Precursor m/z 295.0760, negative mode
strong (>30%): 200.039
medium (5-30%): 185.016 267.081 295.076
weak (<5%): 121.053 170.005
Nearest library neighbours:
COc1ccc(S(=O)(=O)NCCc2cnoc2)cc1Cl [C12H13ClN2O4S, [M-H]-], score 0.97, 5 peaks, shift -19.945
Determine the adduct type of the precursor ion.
[M-H]-
Anyone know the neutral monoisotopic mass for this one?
296.0831
What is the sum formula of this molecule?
C13H16N2O4S
Losses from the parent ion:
CO (carbon monoxide) to 267.081
Tentative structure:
COc1ccc(S(=O)(=O)NCCc2cnoc2)cc1C
What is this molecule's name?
4-methoxy-3-methyl-N-[2-(1,2-oxazol-4-yl)ethyl]benzene-1-sulfonamide
Instrument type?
Bruker timsTOF Pro 2
Energy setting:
20 eV
CCS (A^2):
174.5
